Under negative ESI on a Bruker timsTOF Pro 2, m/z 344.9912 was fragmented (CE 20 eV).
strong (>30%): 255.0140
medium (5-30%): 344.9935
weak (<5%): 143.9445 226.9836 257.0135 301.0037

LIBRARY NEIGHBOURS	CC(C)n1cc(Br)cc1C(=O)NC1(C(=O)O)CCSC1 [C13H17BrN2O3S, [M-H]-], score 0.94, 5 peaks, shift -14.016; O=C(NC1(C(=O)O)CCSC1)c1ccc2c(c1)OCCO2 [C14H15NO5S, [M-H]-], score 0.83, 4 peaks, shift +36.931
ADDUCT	[M-H]-
FORMULA	C12H15BrN2O3S
FRAGMENTS	255.0140 C10H12BrN2O-, 226.9836 C8H8BrN2O-
GROUPS	carboxylic acid, amide, thioether, aryl bromide
SMILES	CCn1cc(Br)cc1C(=O)NC1(C(=O)O)CCSC1
NAME	3-(4-bromo-1-ethyl-1H-pyrrole-2-amido)thiolane-3-carboxylic acid
